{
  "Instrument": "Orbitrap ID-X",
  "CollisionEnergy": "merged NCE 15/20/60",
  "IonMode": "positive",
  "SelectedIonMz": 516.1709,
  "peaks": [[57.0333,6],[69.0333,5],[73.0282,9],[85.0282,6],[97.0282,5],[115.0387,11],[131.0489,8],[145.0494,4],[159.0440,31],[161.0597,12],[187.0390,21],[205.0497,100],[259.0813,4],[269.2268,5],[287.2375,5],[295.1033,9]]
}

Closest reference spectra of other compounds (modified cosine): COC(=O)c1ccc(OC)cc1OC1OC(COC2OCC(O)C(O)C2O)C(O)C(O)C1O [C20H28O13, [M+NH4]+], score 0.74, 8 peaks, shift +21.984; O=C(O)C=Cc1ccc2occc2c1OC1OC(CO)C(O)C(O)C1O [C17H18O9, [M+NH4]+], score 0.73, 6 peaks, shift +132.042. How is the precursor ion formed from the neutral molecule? [M+NH4]+. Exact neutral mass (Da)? 498.1373. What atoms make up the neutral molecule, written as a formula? C22H26O13. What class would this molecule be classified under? Organic oxygen compounds > Organooxygen compounds > Carbohydrates and carbohydrate conjugates. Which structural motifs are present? carboxylic acid; phenol; alcohol; glycoside; benzene ring. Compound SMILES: O=C(O)c1cc(OC2OC(COC3OCC(O)C(O)C3O)C(O)C(O)C2O)c2ccccc2c1O.
